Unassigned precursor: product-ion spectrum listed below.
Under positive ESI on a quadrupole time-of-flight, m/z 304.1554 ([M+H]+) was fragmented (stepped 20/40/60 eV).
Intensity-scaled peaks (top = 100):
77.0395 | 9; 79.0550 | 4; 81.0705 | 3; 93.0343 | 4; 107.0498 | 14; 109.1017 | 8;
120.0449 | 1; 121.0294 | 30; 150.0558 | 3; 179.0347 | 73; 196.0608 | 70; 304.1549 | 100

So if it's [M+H]+, the molecule itself is 304.1554 - 1.0073 = 303.1481 Da.
Entry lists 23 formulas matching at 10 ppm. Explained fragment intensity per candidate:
C10H21N7O2S +1.3 ppm, 100%
C17H21NO4 +3.5 ppm, 100%
C11H22N5O3P +6.9 ppm, 100%
C10H18FN7O3 +8.6 ppm, 100%
C8H20F3N7S +9.3 ppm, 85%
Tie-break: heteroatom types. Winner C17H21NO4 (+3.5 ppm, RDBE 8); runner-up C10H21N7O2S needs more element kinds.
Explaining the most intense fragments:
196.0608 C9H10NO4+, loss of C8H12
179.0347 C9H7O4+, loss of C8H15N
150.0558 C8H8NO2+, loss of C9H14O2
121.0294 C7H5O2+, loss of C10H17NO2
109.1017 C8H13+, loss of C9H9NO4
107.0498 C7H7O+, loss of C10H15NO3
93.0343 C6H5O+, loss of C11H17NO3
79.0550 C6H7+, loss of C11H15NO4
77.0395 C6H5+, loss of C11H17NO4; phenyl
Which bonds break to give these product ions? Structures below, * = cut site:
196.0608 *NC(=O)c1ccc(OCC(=O)O)cc1
179.0347 *C(=O)c1ccc(OCC(=O)O)cc1
150.0558 *COc1ccc(C(=O)N*)cc1
121.0294 *Oc1ccc(C(*)=O)cc1
The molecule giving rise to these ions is O=C(O)COc1ccc(C(=O)NC2CCC=CCCC2)cc1 (C17H21NO4).
